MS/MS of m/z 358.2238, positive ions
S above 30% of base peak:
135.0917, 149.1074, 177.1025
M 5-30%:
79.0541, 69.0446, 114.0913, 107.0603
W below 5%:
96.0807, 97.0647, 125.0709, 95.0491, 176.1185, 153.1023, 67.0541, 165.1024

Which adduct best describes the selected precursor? [M+H]+
Formula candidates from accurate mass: C19H27N5O2 (+0.1 ppm), C11H29ClFN9O (-0.7 ppm), C14H27F4N5O (+3.8 ppm), C18H31NO6 (+3.9 ppm), C18H32ClN3O2 (-5.0 ppm); 16 CHNOPSFCl formulas within 5 ppm
Give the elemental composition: C19H27N5O2
What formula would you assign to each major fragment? 177.1025 C10H13N2O+; 149.1074 C9H13N2+; 135.0917 C8H11N2+
Give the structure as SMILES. O=C(CCc1n[nH]c2c1CCCC2)NC1CC(Cn2cccn2)CC1O
Instrument: Orbitrap ID-X
CE: 60% (normalized)
